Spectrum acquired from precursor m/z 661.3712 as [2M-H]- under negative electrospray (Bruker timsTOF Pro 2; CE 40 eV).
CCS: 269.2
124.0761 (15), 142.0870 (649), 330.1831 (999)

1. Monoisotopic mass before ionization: 331.1896
2. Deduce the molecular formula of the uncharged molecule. C18H25N3O3
3. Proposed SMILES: O=C(NC1CCC(C(=O)O)CC1)NC(c1ccccn1)C1CCC1
4. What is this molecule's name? 4-({[cyclobutyl(pyridin-2-yl)methyl]carbamoyl}amino)cyclohexane-1-carboxylic acid
